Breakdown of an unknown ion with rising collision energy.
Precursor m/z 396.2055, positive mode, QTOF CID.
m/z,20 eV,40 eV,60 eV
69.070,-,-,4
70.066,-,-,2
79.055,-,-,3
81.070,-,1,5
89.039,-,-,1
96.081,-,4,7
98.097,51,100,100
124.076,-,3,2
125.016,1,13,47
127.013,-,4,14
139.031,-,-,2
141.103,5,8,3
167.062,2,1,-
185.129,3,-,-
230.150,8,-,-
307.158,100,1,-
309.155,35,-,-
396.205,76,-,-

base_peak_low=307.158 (C17H24ClN2O+); base_peak_high=98.097 (C6H12N+)
adduct: [M+H]+
fragments: 307.158 C17H24ClN2O+, 125.016 C7H6Cl+, 98.097 C6H12N+
formula: C20H30ClN3O3
smiles: CC(C)C(NC(=O)N1CCCC(N(C)CC(=O)O)CC1)c1ccccc1Cl
